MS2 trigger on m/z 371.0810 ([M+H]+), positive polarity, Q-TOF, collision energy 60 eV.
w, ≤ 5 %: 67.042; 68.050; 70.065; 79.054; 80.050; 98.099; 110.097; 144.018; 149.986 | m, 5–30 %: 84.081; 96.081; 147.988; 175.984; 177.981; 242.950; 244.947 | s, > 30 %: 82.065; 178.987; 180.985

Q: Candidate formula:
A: C14H18ClF3N2O2S
Q: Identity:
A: ({1-[4-chloro-2-(trifluoromethyl)benzenesulfonyl]piperidin-3-yl}methyl)(methyl)amine
Q: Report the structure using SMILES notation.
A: CNCC1CCCN(S(=O)(=O)c2ccc(Cl)cc2C(F)(F)F)C1
